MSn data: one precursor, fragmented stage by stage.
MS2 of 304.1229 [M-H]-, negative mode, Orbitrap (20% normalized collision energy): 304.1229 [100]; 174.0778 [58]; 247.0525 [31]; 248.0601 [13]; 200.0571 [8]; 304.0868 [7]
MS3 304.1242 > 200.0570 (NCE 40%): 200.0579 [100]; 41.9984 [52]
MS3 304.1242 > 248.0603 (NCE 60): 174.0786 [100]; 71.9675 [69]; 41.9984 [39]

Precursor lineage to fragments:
C14H18N5OS- -(C5H12S)-> C9H6N5O-
C14H18N5OS- -(C4H8)-> C10H10N5OS-
Q: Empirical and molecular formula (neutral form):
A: C14H19N5OS
Q: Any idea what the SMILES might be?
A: Cc1cccc(-c2nc(NC(=O)CSC(C)(C)C)n[nH]2)n1
